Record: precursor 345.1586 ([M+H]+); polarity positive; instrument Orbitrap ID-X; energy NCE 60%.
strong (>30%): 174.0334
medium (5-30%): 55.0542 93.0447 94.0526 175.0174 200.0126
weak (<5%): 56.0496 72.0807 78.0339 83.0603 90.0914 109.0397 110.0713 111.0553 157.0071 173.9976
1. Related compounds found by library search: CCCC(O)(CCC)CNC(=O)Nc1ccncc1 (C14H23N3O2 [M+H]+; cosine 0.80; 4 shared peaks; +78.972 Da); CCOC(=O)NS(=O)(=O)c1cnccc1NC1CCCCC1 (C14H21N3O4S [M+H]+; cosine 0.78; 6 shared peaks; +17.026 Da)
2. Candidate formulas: C14H24N4O4S (-1.5 ppm), C14H30ClFN2S2 (-2.8 ppm), C18H16N8 (+4.4 ppm), C11H25FN4O5S (-4.8 ppm); 31 CHNOPSFCl formulas within 5 ppm
3. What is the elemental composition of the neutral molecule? C14H24N4O4S
4. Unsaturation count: 5
5. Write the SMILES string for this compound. CCC(CO)NC(=O)Nc1ccc(S(=O)(=O)NC(C)(C)C)cn1
